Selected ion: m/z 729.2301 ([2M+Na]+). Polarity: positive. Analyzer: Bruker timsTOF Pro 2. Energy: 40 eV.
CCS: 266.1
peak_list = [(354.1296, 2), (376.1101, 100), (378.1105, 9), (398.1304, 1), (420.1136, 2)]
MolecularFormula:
C19H19N3O2S
